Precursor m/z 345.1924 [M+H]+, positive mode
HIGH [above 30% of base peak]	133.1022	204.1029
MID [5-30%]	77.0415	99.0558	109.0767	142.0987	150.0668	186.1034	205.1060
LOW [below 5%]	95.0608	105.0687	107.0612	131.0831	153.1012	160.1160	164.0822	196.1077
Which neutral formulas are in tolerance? C18H24N4O3 (+0.8 ppm), C18H32O2S2 (+2.2 ppm), C10H28N6O5S (+2.7 ppm), C11H29N4O6P (+7.7 ppm), C14H30ClFN2O4 (-7.8 ppm); 44 CHNOPSFCl formulas within 10 ppm. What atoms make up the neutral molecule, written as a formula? C18H24N4O3. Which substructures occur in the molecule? amide; benzene ring. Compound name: 2-(2,2-dimethylpropanamido)-N-[(3-ethyl-1,2,4-oxadiazol-5-yl)methyl]-N-methylbenzamide. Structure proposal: c1cccc(NC(=O)C(C)(C)C)c1C(=O)N(C)Cc1nc(CC)no1. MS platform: Bruker timsTOF Pro 2. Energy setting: 40 eV. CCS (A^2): 277.6.
